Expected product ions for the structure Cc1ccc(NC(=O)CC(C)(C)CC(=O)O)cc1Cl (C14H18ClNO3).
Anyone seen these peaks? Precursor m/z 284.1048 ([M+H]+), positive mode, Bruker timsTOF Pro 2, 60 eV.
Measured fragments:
+++ above 30% of base peak: 77.039 [C6H5+]; 104.050 [C7H6N+]; 113.016 [C6H6Cl+]; 125.016 [C7H6Cl+]; 140.027 [C7H7ClN+] | ++ 5-30%: 83.049 [C5H7O+]; 89.039 [C7H5+]; 99.000; 106.065 [C7H8N+]; 107.073 [C7H9N+] | + below 5%: 78.034 [C5H4N+]; 105.057 [C7H7N+]; 127.019 [C9H3O+]; 142.042 [C7H9ClN+]
